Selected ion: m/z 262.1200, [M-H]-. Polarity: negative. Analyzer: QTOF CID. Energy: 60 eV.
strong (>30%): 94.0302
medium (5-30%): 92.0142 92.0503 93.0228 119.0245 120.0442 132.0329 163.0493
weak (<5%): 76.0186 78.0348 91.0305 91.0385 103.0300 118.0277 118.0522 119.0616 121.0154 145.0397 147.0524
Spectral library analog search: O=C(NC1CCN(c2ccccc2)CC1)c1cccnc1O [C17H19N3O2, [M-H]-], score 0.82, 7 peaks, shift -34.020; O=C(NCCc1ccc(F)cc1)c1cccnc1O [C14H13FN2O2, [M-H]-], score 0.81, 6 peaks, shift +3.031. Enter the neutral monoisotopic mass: 263.1270. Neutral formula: C13H17N3O3. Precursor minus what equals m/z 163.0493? C5H9NO. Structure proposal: CC(NC(=O)c1cccnc1O)C(=O)N1CCCC1.
